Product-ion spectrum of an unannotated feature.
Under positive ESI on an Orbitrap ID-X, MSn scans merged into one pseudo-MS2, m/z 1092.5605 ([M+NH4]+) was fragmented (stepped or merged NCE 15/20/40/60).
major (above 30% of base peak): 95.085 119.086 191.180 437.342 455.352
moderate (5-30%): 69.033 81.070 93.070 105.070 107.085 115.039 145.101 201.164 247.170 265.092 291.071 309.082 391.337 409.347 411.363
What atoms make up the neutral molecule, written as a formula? C52H82O23. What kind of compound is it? Lipids and lipid-like molecules > Prenol lipids > Terpene glycosides. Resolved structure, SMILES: C12(C)CCC3C(C)(C)C(OC4OC(C(=O)O)C(OC5OCC(O)C(O)C5O)C(OC5OCC(O)(CO)C5O)C4O)CCC3(C)C1CC=C1C3CC(C)(C)CCC3(C(=O)OC3OC(CO)C(O)C(O)C3O)C(O)CC12C.
